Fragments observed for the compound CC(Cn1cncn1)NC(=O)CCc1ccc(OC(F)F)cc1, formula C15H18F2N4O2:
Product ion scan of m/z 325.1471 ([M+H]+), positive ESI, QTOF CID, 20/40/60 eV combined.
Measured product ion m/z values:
(77.0385,0.02) C6H5+
(103.0546,0.02) C8H7+
(107.0494,0.52) C7H7O+
(157.0465,0.35) C8H7F2O+
(188.1075,0.06) C12H14NO+
(256.1150,1.00) C13H16F2NO2+
(305.1403,0.03) C15H18FN4O2+
(325.1475,0.04) C15H19F2N4O2+
CCS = 162.6
